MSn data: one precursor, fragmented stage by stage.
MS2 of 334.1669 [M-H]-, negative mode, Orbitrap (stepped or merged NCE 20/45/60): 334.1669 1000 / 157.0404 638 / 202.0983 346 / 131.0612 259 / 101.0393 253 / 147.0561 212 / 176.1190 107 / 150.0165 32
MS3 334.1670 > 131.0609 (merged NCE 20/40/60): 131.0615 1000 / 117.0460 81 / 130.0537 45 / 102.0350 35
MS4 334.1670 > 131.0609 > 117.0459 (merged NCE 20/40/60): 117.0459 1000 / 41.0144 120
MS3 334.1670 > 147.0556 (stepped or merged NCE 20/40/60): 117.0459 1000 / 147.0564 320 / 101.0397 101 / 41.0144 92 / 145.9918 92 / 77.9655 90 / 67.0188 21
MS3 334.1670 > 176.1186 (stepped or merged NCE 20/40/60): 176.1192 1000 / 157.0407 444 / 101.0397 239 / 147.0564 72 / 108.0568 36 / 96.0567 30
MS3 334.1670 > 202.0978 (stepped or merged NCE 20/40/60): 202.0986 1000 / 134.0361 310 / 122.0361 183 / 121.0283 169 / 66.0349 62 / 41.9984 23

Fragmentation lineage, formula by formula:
C19H20N5O- -(C11H13N3O)-> C8H7N2- -(CH2)-> C7H5N2-
C19H20N5O- -(C9H6N2O)-> C10H14N3-
C19H20N5O- -(C8H8N2)-> C11H12N3O-
Formula: C19H21N5O
Smiles: O=C(Cc1[nH]nc2ccccc12)Nc1cc(C2CC3CCC2C3)[nH]n1
